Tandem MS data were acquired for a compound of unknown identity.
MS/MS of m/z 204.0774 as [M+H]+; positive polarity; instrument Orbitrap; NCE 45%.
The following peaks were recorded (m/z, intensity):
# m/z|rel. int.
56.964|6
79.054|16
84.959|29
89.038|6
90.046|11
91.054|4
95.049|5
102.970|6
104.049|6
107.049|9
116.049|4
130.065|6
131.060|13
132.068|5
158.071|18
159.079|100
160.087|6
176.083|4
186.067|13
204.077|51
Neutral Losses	CH2O2 (formic acid (or H2O + CO)) to 158.071
Formula	C10H9N3O2
Smiles	O=C(O)Cc1ccc(-n2cnnc2)cc1
